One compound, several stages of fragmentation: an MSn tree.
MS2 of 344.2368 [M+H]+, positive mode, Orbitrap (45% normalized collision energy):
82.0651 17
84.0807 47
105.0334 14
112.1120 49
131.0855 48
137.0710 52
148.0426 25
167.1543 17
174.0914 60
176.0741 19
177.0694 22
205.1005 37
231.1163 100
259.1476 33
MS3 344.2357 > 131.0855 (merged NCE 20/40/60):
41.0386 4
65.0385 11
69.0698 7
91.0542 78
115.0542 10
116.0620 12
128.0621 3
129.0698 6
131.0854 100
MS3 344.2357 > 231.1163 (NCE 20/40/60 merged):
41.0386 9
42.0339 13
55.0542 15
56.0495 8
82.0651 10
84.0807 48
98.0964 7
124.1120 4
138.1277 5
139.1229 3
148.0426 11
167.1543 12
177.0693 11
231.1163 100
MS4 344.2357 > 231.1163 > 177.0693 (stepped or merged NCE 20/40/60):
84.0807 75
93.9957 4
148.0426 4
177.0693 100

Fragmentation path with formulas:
C17H34N3O2S+ -(C7H15N)-> C10H19N2O2S+ -(C4H6)-> C6H13N2O2S+
Which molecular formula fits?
C17H33N3O2S
Exam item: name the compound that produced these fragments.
1'-[(3,5-dimethylpiperidin-1-yl)sulfonyl]-1,4'-bipiperidine
Structure, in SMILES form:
CC1CC(C)CN(S(=O)(=O)N2CCC(N3CCCCC3)CC2)C1
